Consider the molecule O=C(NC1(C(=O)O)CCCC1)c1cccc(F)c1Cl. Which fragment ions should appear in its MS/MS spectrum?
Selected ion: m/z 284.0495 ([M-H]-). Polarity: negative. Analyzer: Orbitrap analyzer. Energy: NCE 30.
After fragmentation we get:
strong (>30%): 128.9907 [C6H3ClF-] 204.0822 [C12H11FNO-] 284.0487 [C13H12ClFNO3-]
medium (5-30%): 41.9981 [CNO-] 95.0298 [C6H4F-] 111.0447 [C6H7O2-] 154.0503 [C7H8NO3-] 175.0432
weak (<5%): 162.0353 171.9966 [C7H4ClFNO-] 184.0763 [C12H10NO-]
